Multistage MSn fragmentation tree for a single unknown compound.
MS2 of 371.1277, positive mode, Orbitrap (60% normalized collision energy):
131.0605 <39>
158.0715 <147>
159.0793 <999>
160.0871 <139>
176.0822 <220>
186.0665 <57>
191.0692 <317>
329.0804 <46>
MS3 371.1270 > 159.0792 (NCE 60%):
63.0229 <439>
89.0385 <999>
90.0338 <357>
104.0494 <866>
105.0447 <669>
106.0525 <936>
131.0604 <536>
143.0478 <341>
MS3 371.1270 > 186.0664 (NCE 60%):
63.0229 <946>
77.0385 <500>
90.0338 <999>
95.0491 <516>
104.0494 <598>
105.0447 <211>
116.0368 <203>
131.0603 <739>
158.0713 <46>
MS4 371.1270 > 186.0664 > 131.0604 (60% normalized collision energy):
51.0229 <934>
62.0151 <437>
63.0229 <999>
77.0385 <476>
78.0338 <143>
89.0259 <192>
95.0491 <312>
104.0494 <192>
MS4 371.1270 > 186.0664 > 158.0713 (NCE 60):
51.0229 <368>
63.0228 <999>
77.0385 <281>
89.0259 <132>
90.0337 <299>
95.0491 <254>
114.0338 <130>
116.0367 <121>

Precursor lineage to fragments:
C19H20ClN4O2+ -(C10H11ClNO2)-> C9H9N3+
C19H20ClN4O2+ -(C9H12ClNO)-> C10H8N3O+ -(C2HNO)-> C8H7N2+
C19H20ClN4O2+ -(C9H12ClNO)-> C10H8N3O+ -(CO)-> C9H8N3+
What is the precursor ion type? [M+H]+
Which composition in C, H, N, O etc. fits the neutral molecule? C19H19ClN4O2
Identify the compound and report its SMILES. CCCOc1ccc(NC(=O)c2cncc(-c3cnn(C)c3)c2)cc1Cl
Best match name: N-(3-chloro-4-propoxyphenyl)-5-(1-methyl-1H-pyrazol-4-yl)pyridine-3-carboxamide
